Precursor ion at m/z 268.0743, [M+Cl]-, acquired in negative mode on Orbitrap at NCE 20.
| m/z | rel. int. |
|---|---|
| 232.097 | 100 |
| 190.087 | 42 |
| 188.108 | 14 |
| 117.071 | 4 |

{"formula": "C13H15NO3", "class": "Organoheterocyclic compounds / Tetrahydroisoquinolines", "smiles": "CC(=O)N1CCc2ccccc2C1CC(=O)O"}
